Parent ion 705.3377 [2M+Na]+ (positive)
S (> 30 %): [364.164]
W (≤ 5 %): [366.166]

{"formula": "C19H23N3O3", "fragments": "364.164 C19H23N3NaO3+", "instrument": "Bruker timsTOF Pro 2", "collision_energy": "60 eV", "ccs": "254.4"}
